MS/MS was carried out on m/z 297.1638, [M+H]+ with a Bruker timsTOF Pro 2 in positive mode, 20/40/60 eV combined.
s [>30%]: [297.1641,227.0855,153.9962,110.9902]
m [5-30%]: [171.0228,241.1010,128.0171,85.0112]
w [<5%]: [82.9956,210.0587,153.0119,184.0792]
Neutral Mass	296.1558
Candidate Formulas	C12H25FN2O3S (-1.6 ppm), C15H24N2O2S (+2.3 ppm), C10H19F3N6O (-2.4 ppm), C20H21FO (-3.8 ppm); 23 CHNOPSFCl formulas within 10 ppm
Formula	C15H24N2O2S
Precursor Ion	C15H25N2O2S+
Rdbe	5
Groups	amide; thiophene
Smiles	CC(C)CN(CC(C)(C)C)C(=O)c1ccc(C(N)=O)s1
